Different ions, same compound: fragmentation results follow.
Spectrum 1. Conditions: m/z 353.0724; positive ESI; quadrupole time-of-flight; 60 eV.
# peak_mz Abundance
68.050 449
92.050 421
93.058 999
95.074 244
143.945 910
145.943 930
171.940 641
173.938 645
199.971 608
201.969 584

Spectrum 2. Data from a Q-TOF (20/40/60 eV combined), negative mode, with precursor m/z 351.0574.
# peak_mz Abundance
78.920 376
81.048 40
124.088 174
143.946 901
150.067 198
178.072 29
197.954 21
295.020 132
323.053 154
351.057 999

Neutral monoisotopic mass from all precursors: 352.0651 from 353.0724 as [M+H]+, 352.0647 from 351.0574 as [M-H]-.
Question: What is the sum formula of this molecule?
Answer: C13H17BrN6O
Question: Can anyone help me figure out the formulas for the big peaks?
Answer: from the [M+H]+ precursor, 199.971 C7H7BrNO+, 171.940 C5H3BrNO+, 143.945 C4H3BrN+, 93.058 C6H7N+, 68.050 C4H6N+
Question: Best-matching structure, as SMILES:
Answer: CCn1cc(Br)cc1C(=O)NC1CNCC1n1ccnn1
